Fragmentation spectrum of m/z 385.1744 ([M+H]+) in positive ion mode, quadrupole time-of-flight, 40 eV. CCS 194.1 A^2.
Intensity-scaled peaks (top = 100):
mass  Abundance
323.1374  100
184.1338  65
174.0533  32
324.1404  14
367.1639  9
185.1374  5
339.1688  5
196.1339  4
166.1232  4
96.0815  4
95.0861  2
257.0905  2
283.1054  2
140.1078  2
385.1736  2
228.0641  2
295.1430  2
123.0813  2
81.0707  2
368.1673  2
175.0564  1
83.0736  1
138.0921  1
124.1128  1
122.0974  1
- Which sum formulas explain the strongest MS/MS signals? 367.1639 C19H22F3N2O2+; 339.1688 C18H22F3N2O+; 323.1374 C17H18F3N2O+; 184.1338 C10H18NO2+; 174.0533 C8H7F3N+; 96.0815 C6H10N+
- Fragment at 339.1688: C18H22F3N2O+
- Characteristic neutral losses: H2O (water) to 367.1639, CH2O2 (formic acid (or H2O + CO)) to 339.1688
- Neutral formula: C19H23F3N2O3
- Double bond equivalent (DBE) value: 8
- Output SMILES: O=C(O)CCC1CCCN(C2CCN(c3ccc(C(F)(F)F)cc3)C2=O)C1
